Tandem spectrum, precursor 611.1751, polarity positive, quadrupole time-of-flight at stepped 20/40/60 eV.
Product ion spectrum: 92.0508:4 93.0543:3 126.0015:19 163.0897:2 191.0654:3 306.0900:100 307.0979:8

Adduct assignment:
[2M+H]+
Molecule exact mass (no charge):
305.0834
Which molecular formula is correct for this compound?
C14H15N3O3S
Interpreted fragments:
126.0015 C5H4NOS+; 92.0508 C6H6N+
Key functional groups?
carboxylic acid; amide; pyridine; thiazole
SMILES:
Cc1ncsc1C(=O)N(CCC(=O)O)Cc1cccnc1
